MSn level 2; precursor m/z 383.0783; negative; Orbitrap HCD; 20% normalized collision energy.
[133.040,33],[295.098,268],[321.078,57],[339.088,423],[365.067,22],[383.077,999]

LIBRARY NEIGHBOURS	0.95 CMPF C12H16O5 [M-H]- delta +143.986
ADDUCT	[M-H]-
FORMULA	C18H13FN4O5
FRAGMENTS	339.088 C17H12FN4O3-, 321.078 C17H10FN4O2-, 295.098 C16H12FN4O-
NEUTRAL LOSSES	CO2 (carbon dioxide) to 339.088
RDBE	14
GROUPS	carboxylic acid, phenol, aniline nitrogen, benzene ring, pyrimidine, aryl fluoride
SMILES	O=C(O)c1ccc(Nc2nc(Nc3ccc(O)c(C(=O)O)c3)ncc2F)cc1
